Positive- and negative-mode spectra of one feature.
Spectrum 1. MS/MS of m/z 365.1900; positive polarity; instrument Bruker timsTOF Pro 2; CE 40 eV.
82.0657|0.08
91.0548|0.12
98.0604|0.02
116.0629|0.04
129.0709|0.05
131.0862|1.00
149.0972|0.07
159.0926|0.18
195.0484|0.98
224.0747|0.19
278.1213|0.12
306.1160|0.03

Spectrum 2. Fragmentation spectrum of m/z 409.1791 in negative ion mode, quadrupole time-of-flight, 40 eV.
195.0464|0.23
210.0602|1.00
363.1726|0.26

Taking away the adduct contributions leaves 364.1827 from 365.1900 as [M+H]+; 364.1809 from 409.1791 as [M+HCOO]-.
- What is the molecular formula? C19H28N2O3S
- Identify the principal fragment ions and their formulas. from the [M+H]+ precursor, 278.1213 C15H20NO2S+; 224.0747 C11H14NO2S+; 195.0484 C10H11O2S+; 131.0862 C10H11+; 91.0548 C7H7+
- Structure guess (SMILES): CCCNC(=O)C1CCN(S(=O)(=O)c2ccc3c(c2)CCCC3)CC1
